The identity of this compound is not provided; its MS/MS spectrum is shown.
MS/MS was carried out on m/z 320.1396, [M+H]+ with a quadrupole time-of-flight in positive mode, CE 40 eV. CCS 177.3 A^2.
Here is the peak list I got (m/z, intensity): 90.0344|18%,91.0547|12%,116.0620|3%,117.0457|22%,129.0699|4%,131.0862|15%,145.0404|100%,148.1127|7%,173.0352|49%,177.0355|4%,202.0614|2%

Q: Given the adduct [M+H]+, what is the neutral mass? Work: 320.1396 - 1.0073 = 319.1323 Da.
Accurate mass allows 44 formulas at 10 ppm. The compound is C19H17N3O2 (+0.8 ppm, 13 rings plus double bonds).
Major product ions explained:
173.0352 C9H5N2O2+, loss of C10H13N
148.1127 C10H14N+, loss of C9H4N2O2
145.0404 C8H5N2O+, loss of C11H13NO
131.0862 C10H11+, loss of C9H7N3O2
129.0699 C10H9+, loss of C9H9N3O2
117.0457 C7H5N2+, loss of C12H13NO2
116.0620 C9H8+, loss of C10H10N3O2
91.0547 C7H7+, loss of C12H11N3O2; benzyl/tropylium
Portions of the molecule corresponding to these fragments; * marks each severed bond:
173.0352 *C(=O)c1n[nH]c(=O)c2ccccc12
148.1127 *N1CCC(c2ccccc2)C1
145.0404 *c1n[nH]c(=O)c2ccccc12
131.0862 *CCC(C*)c1ccccc1
Match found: C19H17N3O2 / O=C(c1n[nH]c(=O)c2ccccc12)N1CCC(c2ccccc2)C1
